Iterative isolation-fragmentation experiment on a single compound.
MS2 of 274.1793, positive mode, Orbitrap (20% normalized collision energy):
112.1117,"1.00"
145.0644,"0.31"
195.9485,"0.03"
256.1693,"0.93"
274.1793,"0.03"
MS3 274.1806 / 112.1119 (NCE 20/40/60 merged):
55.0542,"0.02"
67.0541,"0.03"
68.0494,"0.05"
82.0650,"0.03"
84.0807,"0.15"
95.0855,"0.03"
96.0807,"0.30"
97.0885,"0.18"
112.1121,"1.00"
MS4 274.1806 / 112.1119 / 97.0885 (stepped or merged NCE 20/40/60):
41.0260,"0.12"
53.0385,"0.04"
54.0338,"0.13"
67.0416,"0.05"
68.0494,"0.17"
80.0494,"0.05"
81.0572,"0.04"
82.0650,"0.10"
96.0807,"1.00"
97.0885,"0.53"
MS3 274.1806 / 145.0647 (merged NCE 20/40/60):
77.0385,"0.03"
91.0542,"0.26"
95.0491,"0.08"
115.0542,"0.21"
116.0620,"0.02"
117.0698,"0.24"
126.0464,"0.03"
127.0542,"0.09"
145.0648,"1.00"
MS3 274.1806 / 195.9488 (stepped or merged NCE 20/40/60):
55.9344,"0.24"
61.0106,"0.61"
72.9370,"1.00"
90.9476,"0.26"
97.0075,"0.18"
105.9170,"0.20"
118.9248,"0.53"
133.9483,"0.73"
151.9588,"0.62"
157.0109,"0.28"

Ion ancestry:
C17H24NO2+, minus C10H10O2 gives C7H14N+, minus CH3 gives C6H11N+
C17H24NO2+, minus C7H15NO gives C10H9O+
adduct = [M+H]+
formula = C17H23NO2
smiles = c1cccc(C2CC2C(=O)N2CCCC2C(C)(C)O)c1
